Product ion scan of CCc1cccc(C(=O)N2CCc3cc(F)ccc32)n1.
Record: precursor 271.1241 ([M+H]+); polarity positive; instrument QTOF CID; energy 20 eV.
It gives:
#mass/charge	height	Ion
271.125	100	C16H16FN2O+
106.066	79
134.061	45	C8H8NO+
79.055	6
124.076	4
